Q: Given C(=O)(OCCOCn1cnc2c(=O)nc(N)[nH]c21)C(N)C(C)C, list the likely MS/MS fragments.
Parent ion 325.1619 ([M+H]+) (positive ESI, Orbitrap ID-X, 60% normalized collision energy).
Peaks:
ProductMz, relative abundance
45.0333, 15
55.0540, 29
56.0492, 5
72.0804, 83
73.0280, 21
84.0804, 23
109.0506, 2
110.0346, 14
128.0451, 4
135.0299, 35
140.0455, 2
152.0565, 100
153.0405, 30
